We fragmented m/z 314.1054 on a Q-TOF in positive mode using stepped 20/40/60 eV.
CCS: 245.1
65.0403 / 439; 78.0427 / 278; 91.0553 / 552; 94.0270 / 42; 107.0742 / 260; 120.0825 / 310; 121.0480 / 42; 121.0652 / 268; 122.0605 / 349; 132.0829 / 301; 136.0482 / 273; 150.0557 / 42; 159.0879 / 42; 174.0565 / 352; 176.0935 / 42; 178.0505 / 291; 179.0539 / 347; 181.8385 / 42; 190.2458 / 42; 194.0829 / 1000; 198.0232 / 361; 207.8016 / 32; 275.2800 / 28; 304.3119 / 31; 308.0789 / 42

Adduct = [M+H]+
Formula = C14H19NO5S
Fragments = 198.0232 C8H8NO3S+; 178.0505 C9H8NO3+; 174.0565 C10H8NO2+; 150.0557 C8H8NO2+; 122.0605 C7H8NO+; 121.0652 C8H9O+; 107.0742 C7H9N+; 91.0553 C7H7+
Smiles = Cc1cc(NC(=O)CS(=O)(=O)C(C)(C)C)ccc1C(=O)O
